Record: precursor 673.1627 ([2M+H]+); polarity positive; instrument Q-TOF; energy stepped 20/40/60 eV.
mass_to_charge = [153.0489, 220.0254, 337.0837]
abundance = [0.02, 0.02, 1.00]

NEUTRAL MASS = 336.0766
PRECURSOR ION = C32H35F2N4O2S4+
FRAGMENTS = 337.0837 C16H18FN2OS2+
FORMULA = C16H17FN2OS2
RDBE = 9
GROUPS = amide, thioether, benzene ring, thiazole, aryl fluoride
SMILES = O=C(c1cnc(Cc2ccc(F)cc2)s1)N1CCCSCC1
